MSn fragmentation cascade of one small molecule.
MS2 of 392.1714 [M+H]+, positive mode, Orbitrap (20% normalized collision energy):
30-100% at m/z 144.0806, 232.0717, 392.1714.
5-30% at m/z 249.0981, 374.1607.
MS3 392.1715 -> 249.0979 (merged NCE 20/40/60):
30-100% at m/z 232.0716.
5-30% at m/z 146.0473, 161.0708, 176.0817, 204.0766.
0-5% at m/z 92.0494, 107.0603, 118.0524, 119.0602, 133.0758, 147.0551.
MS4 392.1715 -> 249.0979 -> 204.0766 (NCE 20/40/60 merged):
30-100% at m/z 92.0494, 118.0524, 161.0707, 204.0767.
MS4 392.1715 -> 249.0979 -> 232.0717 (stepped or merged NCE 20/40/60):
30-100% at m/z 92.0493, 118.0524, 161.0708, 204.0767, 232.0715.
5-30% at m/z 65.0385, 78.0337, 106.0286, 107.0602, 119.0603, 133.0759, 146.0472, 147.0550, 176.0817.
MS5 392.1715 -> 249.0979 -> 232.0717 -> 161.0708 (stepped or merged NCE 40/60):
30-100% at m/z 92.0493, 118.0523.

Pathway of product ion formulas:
C21H22N5O3+ -(C10H9N)-> C11H13N4O3+ -(CH3NO)-> C10H10N3O2+
C21H22N5O3+ -(C10H9N)-> C11H13N4O3+ -(H3N)-> C11H10N3O3+
Formula: C21H21N5O3
Name: N-[2-(1H-INDOL-3-YL)ETHYL]-1,3,7-TRIMETHYL-2,4-DIOXO-1H,2H,3H,4H-PYRIDO[2,3-D]PYRIMIDINE-5-CARBOXAMIDE
Smiles: Cc1cc(C(=O)NCCc2c[nH]c3ccccc23)c2c(=O)n(C)c(=O)n(C)c2n1
